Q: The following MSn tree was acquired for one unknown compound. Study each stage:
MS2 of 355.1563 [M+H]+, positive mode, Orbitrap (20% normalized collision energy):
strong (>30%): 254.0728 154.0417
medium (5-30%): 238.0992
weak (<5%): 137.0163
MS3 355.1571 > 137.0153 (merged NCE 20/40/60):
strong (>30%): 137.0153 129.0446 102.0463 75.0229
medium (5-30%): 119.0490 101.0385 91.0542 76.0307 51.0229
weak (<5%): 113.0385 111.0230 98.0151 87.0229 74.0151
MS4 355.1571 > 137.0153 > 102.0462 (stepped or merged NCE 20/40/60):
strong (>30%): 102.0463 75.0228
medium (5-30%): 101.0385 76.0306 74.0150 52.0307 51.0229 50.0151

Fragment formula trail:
C21H24ClN2O+ -(C13H18N2O)-> C8H6Cl+ -(Cl)-> C8H6+
FORMULA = C21H23ClN2O
SMILES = CC(C)CC(=O)NCC(c1ccccc1Cl)c1c[nH]c2ccccc12
